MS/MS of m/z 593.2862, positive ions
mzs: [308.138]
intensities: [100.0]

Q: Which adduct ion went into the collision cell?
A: [2M+Na]+
Q: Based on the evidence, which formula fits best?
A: C16H19N3O2
Q: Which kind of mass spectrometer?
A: Bruker timsTOF Pro 2
Q: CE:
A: 40 eV
Q: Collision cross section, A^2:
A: 262.1
